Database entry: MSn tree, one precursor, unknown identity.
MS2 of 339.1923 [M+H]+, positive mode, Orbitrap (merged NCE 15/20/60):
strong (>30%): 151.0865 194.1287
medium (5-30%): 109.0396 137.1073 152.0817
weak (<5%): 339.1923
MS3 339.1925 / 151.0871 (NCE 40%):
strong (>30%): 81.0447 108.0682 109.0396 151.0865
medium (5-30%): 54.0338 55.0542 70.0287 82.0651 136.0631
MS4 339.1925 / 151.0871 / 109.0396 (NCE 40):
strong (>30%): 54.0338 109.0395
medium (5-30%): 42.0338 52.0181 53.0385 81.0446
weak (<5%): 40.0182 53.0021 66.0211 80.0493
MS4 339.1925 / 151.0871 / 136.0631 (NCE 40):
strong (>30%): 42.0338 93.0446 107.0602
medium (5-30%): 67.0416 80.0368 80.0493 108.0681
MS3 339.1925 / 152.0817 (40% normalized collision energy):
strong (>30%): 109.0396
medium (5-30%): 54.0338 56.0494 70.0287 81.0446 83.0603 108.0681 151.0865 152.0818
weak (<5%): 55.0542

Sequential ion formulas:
C18H23N6O+, minus C10H12N4 gives C8H11N2O+, minus C3H6 gives C5H5N2O+
C18H23N6O+, minus C10H12N4 gives C8H11N2O+, minus CH3 gives C7H8N2O+
C18H23N6O+, minus C11H13N3 gives C7H10N3O+
Formula	C18H22N6O
Smiles	CC(C)c1cc(C(=O)NCCn2cc(-c3ccccc3)nn2)n(C)n1
